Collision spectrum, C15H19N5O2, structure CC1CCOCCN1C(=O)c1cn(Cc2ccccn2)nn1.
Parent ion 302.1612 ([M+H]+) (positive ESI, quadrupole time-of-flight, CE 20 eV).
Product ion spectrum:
mass      I
===================
302.1604  6
274.1548  11
187.1233  4
166.0866  5
161.0714  16
159.0923  5
159.0557  100
138.0913  4
133.0765  4
121.0757  4
116.1075  3
92.0495   12
